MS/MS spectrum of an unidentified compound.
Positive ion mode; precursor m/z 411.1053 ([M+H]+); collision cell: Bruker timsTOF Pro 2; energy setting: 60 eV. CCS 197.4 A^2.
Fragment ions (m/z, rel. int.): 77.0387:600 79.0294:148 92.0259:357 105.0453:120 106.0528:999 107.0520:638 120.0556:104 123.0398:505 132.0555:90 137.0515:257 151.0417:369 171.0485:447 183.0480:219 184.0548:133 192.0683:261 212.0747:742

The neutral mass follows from [M+H]+ as 411.1053 - 1.0073 = 410.0980 Da.
Accurate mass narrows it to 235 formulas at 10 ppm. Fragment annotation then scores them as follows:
C13H17F3N6O4S -0.9 ppm, 100%
C15H15FN6O7 -1.5 ppm, 100%
C11H11F5N10O2 -1.6 ppm, 100%
C16H16F2N6O3S +1.8 ppm, 100%
The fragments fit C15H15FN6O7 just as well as C16H16F2N6O3S, but the true formula is C16H16F2N6O3S (+1.8 ppm, RDBE 11).
Here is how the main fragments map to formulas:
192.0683 C8H7FN5+, loss of C8H10FNO3S
183.0480 C7H5F2N4+, loss of C9H12N2O3S
151.0417 C6H4FN4+, loss of C10H13FN2O3S
77.0387 C6H5+, loss of C10H12F2N6O3S; phenyl
Assign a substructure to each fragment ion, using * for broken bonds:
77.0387 *c1ccc(*)cc1
What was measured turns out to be COc1ccc(S(=O)(=O)N2CC(Nc3ccc4nnc(C(F)F)n4n3)C2)cc1, i.e. C16H16F2N6O3S.
